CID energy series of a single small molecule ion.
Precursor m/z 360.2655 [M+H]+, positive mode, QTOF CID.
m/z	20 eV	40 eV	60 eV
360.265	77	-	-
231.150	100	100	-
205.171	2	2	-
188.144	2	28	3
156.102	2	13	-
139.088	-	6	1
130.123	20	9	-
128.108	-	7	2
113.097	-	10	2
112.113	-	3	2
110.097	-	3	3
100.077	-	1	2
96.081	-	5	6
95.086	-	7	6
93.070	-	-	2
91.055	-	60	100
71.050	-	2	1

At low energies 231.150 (C14H19N2O+) dominates the spectrum; 91.055 (C7H7+) does so at high energies.
Which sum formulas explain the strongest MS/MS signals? 231.150 C14H19N2O+, 188.144 C13H18N+, 156.102 C8H14NO2+, 130.123 C7H16NO+, 91.055 C7H7+
Empirical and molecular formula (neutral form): C21H33N3O2
Report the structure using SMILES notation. CCC1(CO)CCCN1C(=O)NCC1CCN(Cc2ccccc2)CC1
